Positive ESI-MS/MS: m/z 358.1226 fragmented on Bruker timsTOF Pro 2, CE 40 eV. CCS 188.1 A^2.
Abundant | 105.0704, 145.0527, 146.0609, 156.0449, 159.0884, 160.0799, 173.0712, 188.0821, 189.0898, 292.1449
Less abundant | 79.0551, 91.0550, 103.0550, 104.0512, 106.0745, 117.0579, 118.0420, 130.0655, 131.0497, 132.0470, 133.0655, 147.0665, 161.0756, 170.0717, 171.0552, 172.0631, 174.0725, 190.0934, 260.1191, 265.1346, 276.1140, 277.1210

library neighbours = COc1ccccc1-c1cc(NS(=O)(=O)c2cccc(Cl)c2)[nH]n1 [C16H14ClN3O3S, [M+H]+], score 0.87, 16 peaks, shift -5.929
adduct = [M+H]+
formula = C18H19N3O3S
fragments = 188.0821 C10H10N3O+, 173.0712 C10H9N2O+, 171.0552 C10H7N2O+, 156.0449 C10H6NO+, 105.0704 C8H9+
smiles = COc1ccccc1-c1cc(NS(=O)(=O)c2ccc(C)cc2C)[nH]n1
name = N-[3-(2-methoxyphenyl)-1H-pyrazol-5-yl]-2,4-dimethylbenzene-1-sulfonamide
